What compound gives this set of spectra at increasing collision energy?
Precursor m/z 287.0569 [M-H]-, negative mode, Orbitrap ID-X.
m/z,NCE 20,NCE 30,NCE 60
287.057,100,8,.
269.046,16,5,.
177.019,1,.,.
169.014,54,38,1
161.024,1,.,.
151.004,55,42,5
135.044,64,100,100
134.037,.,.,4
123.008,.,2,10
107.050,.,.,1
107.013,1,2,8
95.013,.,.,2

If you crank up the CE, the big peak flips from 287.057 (C15H11O6-) to 135.044 (C8H7O2-).
Fragment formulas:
269.046 C15H9O5-, 151.004 C7H3O4-, 135.044 C8H7O2-, 123.008 C6H3O3-
Proposed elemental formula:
C15H12O6
Classify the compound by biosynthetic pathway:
Shikimates and Phenylpropanoids; Flavonoids; Flavanones
Structure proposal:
O=C1CC(c2ccc(O)c(O)c2)Oc2c1ccc(O)c2O
Library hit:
Isookanin
